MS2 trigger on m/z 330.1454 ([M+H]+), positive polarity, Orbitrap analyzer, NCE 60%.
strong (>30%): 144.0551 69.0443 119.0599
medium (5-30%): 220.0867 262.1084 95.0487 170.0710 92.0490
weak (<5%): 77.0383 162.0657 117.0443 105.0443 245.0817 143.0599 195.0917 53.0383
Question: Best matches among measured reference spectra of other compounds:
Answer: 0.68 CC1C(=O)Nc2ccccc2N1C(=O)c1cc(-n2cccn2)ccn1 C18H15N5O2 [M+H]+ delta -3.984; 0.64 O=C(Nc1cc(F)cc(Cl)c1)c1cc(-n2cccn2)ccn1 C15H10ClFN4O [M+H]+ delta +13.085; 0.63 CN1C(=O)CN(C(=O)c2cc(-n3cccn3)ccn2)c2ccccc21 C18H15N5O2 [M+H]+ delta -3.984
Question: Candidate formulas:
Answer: C11H25Cl2N5O2 (-1.2 ppm), C18H15N7 (-2.3 ppm), C9H23N5O6S (+3.7 ppm); 22 CHNOPSFCl formulas within 5 ppm
Question: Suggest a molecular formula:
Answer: C18H15N7
Question: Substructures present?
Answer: aniline nitrogen; benzene ring; pyrazole
Question: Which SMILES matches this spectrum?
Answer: c1ccc(Nc2nc(Nc3ccccc3)nc(-n3cccn3)n2)cc1
